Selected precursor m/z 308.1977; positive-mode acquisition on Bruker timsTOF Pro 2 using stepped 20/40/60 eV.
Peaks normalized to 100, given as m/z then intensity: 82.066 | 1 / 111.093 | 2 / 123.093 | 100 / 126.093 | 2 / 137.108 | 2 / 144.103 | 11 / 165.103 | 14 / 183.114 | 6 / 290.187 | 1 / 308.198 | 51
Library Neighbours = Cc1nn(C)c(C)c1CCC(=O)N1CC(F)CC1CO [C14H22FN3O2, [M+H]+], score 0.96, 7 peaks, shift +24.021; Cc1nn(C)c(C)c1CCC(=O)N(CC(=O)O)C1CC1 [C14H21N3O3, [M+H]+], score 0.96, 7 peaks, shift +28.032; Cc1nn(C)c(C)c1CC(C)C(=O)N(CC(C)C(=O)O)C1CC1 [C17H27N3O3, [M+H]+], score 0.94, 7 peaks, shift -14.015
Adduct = [M+H]+
Candidate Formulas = C9H25N9OS (+0.5 ppm), C16H25N3O3 (+2.7 ppm), C14H27F2N3S (+3.4 ppm), C14H22FN7 (-5.4 ppm), C9H22FN9O2 (+7.7 ppm); 14 CHNOPSFCl formulas within 10 ppm
Formula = C16H25N3O3
Groups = carboxylic acid; amide; pyrazole
Smiles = Cc1nn(C)c(C)c1CCC(=O)N(CC(C)C(=O)O)C1CC1
Name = 3-[N-cyclopropyl-3-(1,3,5-trimethyl-1H-pyrazol-4-yl)propanamido]-2-methylpropanoic acid
